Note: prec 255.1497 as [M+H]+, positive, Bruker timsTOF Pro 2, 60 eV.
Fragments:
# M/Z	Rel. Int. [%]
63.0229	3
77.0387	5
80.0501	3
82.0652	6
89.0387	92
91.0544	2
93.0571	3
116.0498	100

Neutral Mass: 254.1419
Precursor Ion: C16H19N2O+
Fragments: 116.0498 C8H6N+; 89.0387 C7H5+; 82.0652 C5H8N+
Formula: C16H18N2O
Smiles: N#Cc1ccc(CN2CC3C4CCC(O4)C3C2)cc1
